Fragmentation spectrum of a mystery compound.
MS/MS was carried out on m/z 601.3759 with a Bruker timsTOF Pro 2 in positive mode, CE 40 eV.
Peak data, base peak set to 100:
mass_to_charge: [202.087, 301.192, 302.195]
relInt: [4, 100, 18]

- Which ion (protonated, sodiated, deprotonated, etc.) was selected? [2M+H]+
- Monoisotopic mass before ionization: 300.1838
- What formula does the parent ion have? C36H49N4O4+
- Key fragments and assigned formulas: 301.192 C18H25N2O2+, 202.087 C12H12NO2+
- What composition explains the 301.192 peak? C18H25N2O2+
- Elemental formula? C18H24N2O2
- What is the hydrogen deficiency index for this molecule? 8
- Annotated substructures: amide, benzene ring, piperidine
- Report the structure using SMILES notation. N(C(=O)C1CC1)c1ccc(C(=O)N2CCCC(C)C2)cc1C
